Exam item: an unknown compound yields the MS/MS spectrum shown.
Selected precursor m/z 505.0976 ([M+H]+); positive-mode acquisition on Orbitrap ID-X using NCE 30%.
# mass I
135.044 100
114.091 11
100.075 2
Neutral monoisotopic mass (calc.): 504.0910
Diagnostic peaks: 135.044 = methylenedioxybenzyl or methoxybenzoyl, 100.075 = methylene-morpholinium
What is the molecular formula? C23H25IN2O3
How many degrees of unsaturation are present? 12
Enter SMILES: COc1ccc(C(=O)c2c(C)n(CCN3CCOCC3)c3cc(I)ccc23)cc1
